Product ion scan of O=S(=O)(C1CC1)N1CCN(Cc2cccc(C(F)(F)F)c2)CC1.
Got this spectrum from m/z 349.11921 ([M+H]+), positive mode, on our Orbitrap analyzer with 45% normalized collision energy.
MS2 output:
TALL (> 30 %):
202.08366 [C10H11F3N+] 159.04137 [C8H6F3+]
MEDIUM (5–30 %):
84.06792 [C4H8N2+] 83.06014 [C4H7N2+]
SHORT (≤ 5 %):
349.11893 [C15H20F3N2O2S+] 243.11075 [C12H14F3N2+] 188.06767 [C9H9F3N+] 172.04973 [C9H7F3+]
